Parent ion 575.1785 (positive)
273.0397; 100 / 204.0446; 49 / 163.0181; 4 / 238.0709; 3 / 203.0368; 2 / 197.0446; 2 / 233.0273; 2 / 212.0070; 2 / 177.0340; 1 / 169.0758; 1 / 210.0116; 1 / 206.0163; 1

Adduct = [M+H]+
Neutral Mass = 574.1707
Formula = C27H26ClF3N6O3
Rdbe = 16
Smiles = CCOC(=O)C(N)Cc1ccc(-c2cc(OC(c3ccc(Cl)cc3-n3ccc(C)n3)C(F)(F)F)nc(N)n2)cc1
Name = Telotristat ethyl
Instrument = Orbitrap ID-X
Collision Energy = NCE 20/30/60 merged
